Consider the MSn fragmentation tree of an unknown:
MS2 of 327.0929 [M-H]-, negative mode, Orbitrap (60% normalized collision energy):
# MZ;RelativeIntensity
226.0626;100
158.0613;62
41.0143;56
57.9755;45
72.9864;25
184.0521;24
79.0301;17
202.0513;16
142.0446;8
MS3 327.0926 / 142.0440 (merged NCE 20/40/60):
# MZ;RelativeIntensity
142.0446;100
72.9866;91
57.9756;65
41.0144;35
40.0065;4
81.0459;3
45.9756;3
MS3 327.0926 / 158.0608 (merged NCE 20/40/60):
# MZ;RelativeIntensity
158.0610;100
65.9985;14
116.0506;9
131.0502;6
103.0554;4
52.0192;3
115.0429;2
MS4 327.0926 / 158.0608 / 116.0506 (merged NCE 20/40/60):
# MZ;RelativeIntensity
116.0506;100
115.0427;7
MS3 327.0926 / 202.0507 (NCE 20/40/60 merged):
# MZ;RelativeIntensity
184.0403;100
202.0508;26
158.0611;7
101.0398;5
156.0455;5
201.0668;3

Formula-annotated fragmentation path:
C16H15N4O2S-, minus C11H7NO2 gives C5H8N3S-
C16H15N4O2S-, minus C6H7N3OS gives C10H8NO-, minus C2H2O gives C8H6N-
Formula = C16H16N4O2S
Smiles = Cc1onc(-c2ccccc2)c1C(=O)Nc1nnc(C(C)C)s1
Name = 5-methyl-3-phenyl-N-[5-(propan-2-yl)-1,3,4-thiadiazol-2-yl]-1,2-oxazole-4-carboxamide
